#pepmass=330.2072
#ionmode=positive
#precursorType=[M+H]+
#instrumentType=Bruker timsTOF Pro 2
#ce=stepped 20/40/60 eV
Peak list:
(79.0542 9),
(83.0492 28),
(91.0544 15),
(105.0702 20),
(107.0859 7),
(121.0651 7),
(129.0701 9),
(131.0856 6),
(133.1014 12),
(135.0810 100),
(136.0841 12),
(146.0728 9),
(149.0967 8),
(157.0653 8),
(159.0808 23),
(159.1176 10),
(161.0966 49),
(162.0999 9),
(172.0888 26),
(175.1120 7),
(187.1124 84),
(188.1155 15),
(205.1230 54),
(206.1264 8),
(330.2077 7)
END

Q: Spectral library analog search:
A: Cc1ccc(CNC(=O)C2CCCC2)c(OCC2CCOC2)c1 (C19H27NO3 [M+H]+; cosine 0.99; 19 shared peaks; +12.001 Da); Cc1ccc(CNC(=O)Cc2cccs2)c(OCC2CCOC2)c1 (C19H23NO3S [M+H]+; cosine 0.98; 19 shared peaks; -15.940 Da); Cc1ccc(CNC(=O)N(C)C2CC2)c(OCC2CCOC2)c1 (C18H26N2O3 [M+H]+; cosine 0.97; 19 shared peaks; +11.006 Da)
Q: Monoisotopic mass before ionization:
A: 329.1991
Q: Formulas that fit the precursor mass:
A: C20H27NO3 (+2.5 ppm), C17H31NO3S (-7.7 ppm), C18H26F3NO (+9.9 ppm); 18 CHNOPSFCl formulas within 10 ppm
Q: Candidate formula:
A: C20H27NO3
Q: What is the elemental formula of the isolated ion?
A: C20H28NO3+
Q: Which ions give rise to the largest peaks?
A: 205.1230 C13H17O2+, 187.1124 C13H15O+, 161.0966 C11H13O+, 135.0810 C9H11O+, 83.0492 C5H7O+
Q: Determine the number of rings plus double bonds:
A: 8
Q: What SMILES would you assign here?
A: Cc1ccc(CNC(=O)CC2C=CCC2)c(OCC2CCOC2)c1
